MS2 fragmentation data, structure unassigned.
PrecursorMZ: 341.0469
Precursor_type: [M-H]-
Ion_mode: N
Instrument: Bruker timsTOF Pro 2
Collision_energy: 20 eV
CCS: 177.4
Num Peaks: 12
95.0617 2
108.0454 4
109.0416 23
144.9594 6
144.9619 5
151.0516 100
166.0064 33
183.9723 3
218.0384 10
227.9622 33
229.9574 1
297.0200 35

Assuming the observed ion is [M-H]-, M is 341.0469 + 1.0073 = 342.0542 Da.
Neutral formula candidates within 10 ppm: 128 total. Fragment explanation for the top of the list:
C10H13ClF2N4O5 -0.2 ppm, 99%
C9H13F2N4O6P +0.3 ppm, 100%
C15H16Cl2N2O3 +1.1 ppm, 99%
C11H11FN6O4S -1.4 ppm, 99%
C12H15N4O4PS -2.9 ppm, 100%
Rather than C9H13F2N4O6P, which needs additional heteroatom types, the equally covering C15H16Cl2N2O3 is selected (+1.1 ppm, RDBE 8).
Proposed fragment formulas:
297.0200 C13H11Cl2N2O2-, loss of C2H4O
227.9622 C9H4Cl2NO2-, loss of C6H11NO
166.0064 C8H5ClNO-, loss of C7H10ClNO2
151.0516 C7H7N2O2-, loss of C8H8Cl2O
144.9619 C6H3Cl2-, loss of C9H12N2O3
109.0416 C5H5N2O-, loss of C10H10Cl2O2
108.0454 C6H6NO-, loss of C9H9Cl2NO2
Here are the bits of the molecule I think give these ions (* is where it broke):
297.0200 *C(NC(=O)c1cc(Cl)ccc1Cl)C(=O)NC(C)C#C
227.9622 *C(=O)C(*)NC(=O)c1cc(Cl)ccc1Cl
151.0516 *C(=O)NC(*)C(=O)NC(C)C#C
144.9619 *c1cc(Cl)ccc1Cl
Hit: N-(but-3-yn-2-yl)-2-[(2,5-dichlorophenyl)formamido]-3-hydroxybutanamide, C15H16Cl2N2O3, C#CC(C)NC(=O)C(NC(=O)c1cc(Cl)ccc1Cl)C(C)O
